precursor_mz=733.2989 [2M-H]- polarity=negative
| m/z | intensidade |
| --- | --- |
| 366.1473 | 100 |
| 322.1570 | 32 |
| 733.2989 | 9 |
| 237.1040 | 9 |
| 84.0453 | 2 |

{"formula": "C20H21N3O4", "fragments": "366.1473 C20H20N3O4-; 322.1570 C19H20N3O2-; 237.1040 C15H13N2O-", "smiles": "Cc1ncc(C(=O)O)cc1C(=O)NCc1ccc(CN2CCCC2=O)cc1", "instrument": "Bruker timsTOF Pro 2", "collision_energy": "20/40/60 eV combined", "ccs": "261.5"}
